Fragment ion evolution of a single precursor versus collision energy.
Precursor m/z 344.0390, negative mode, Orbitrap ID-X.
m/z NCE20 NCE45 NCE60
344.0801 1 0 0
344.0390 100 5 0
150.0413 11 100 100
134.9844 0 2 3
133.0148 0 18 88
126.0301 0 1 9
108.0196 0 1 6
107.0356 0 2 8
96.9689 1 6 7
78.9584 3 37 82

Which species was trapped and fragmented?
[M-H]-
Deduce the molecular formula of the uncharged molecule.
C10H12N5O7P
Connectivity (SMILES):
NC1=NC(=O)C2N=CN(C3OC4COP(=O)(O)OC4C3O)C2=N1
